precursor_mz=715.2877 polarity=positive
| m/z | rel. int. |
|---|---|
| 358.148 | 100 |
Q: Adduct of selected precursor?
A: [2M+H]+
Q: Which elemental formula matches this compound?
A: C20H23NO3S
Q: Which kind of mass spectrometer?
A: Bruker timsTOF Pro 2
Q: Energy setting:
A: 20 eV
Q: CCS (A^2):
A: 266.8
